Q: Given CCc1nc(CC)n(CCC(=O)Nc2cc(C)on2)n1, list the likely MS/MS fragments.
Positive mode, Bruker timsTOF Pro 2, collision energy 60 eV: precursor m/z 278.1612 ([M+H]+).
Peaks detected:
mz,intensity,formula
135.0561,46,C7H7N2O+
126.1032,999,C6H12N3+
125.0353,89,C5H5N2O2+
111.0796,612,
111.0558,90,C5H7N2O+
99.0557,208,C4H7N2O+
98.0717,137,C4H8N3+
96.0557,39,C4H6N3+
84.0443,28,C4H6NO+
83.0240,28,C3H3N2O+
82.0288,38,C4H4NO+
72.0442,30,C3H6NO+
71.0605,62,C3H7N2+
70.0295,23,C3H4NO+
69.9924,207,
69.0445,53,C3H5N2+
69.0080,45,
68.0133,29,C3H2NO+
